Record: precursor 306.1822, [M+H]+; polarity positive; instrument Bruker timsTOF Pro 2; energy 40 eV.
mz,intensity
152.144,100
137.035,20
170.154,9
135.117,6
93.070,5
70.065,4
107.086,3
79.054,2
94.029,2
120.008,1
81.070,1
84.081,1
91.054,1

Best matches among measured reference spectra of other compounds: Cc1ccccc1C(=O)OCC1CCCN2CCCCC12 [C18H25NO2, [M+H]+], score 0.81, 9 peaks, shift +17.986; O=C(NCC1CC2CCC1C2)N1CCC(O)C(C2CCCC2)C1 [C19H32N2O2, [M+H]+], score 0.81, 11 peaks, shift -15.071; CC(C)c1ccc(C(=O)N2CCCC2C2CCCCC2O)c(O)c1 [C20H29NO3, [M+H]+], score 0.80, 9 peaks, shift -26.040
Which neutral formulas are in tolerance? C15H28ClNO3 (-2.8 ppm), C16H23N3O3 (+3.2 ppm), C11H21F2N7O (-8.7 ppm); 17 CHNOPSFCl formulas within 10 ppm
Best-fit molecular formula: C16H23N3O3
For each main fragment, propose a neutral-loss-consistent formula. 170.154 C10H20NO+, 152.144 C10H18N+, 137.035 C6H5N2O2+, 135.117 C10H15+, 93.070 C7H9+, 70.065 C4H8N+
Seeing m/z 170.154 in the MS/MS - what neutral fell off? C6H4N2O2
Can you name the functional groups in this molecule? amide, alcohol, pyrrolidine
What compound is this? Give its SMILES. NC(=O)c1c[nH]c(C(=O)N2CCCC2C2CCCCC2O)c1
